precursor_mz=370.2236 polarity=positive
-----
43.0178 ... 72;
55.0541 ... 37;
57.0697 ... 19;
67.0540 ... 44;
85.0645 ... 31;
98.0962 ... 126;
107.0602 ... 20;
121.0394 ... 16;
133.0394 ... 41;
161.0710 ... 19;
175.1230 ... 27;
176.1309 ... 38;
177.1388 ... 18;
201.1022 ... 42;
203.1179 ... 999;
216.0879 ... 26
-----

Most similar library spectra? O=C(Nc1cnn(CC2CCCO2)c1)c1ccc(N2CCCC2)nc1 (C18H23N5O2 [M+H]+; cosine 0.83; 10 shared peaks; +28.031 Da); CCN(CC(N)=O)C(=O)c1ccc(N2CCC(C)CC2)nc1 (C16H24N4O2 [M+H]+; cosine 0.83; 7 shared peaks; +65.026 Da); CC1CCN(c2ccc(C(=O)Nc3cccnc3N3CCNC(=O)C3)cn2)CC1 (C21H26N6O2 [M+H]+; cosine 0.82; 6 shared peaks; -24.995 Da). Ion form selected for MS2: [M+H]+. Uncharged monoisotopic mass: 369.2165. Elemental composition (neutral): C20H27N5O2. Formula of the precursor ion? C20H28N5O2+. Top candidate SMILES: CC1CCN(c2ccc(C(=O)Nc3cnn(CC4CCCO4)c3)cn2)CC1. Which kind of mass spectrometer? Orbitrap ID-X. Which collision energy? NCE 60.
